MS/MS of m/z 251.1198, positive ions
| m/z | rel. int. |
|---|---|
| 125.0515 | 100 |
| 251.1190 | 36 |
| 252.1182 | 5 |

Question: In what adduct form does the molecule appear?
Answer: [M+H-H2O]+
Question: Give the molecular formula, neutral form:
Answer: C13H17FN2O3
Question: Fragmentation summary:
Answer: 125.0515 C6H6FN2+
Question: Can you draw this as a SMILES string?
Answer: c1ccnc(NCC(C(=O)O)C2CCOCC2)c1F
Question: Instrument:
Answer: Bruker timsTOF Pro 2
Question: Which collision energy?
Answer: 20 eV
Question: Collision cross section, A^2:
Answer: 150.8
